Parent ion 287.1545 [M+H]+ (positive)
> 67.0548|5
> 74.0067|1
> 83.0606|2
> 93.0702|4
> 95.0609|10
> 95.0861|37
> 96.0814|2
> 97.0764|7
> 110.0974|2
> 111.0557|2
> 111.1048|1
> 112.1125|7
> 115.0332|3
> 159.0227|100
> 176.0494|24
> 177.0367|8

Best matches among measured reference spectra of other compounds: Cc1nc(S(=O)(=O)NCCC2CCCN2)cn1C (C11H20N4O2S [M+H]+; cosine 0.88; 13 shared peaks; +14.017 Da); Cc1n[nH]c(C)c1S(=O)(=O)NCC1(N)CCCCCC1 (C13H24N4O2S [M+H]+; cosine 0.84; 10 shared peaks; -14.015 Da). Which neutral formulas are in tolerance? C20H18N2 (+0.8 ppm), C12H22N4O2S (+3.1 ppm), C14H20F2N2O2 (-7.2 ppm), C7H20F2N8S (-9.6 ppm); 20 CHNOPSFCl formulas within 10 ppm. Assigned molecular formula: C12H22N4O2S. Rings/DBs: 4. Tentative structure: Cc1nc(S(=O)(=O)NC2CCCCC2CN)cn1C. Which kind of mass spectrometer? Bruker timsTOF Pro 2. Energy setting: 40 eV. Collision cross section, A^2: 167.1.
